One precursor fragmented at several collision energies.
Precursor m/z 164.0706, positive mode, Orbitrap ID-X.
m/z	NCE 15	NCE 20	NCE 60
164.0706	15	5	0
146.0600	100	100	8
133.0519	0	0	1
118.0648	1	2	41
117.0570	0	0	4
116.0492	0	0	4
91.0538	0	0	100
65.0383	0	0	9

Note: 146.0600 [C9H8NO+] is the top peak at low CE, replaced by 91.0538 [C7H7+] once the energy is high.
Precursor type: [M+H]+. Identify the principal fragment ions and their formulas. 146.0600 C9H8NO+; 118.0648 C8H8N+; 91.0538 C7H7+. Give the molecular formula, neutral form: C9H9NO2. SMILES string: O=C(O)c1cccc2c1NCC2.
